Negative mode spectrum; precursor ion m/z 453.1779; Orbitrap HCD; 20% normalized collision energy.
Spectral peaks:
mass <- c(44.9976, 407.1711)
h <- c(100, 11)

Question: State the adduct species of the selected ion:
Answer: [M+HCOO]-
Question: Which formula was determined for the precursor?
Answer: C23H25N4O6-
Question: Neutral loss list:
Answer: CH2O2 (formic acid from the adduct) to 407.1711
Question: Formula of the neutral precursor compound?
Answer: C22H24N4O4
Question: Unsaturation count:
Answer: 13
Question: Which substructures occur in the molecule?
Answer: amide; methoxy; benzene ring; pyrazole
Question: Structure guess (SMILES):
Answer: COc1nn(C)cc1C(=O)NCC(=O)NCc1ccc(OCc2ccccc2)cc1
